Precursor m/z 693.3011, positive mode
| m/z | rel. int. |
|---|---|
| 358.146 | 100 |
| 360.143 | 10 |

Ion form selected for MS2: [2M+Na]+
What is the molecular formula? C18H25NO3S
What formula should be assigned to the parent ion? C36H50N2NaO6S2+
Instrument: Bruker timsTOF Pro 2
Collision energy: 20/40/60 eV combined
CCS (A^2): 254.0
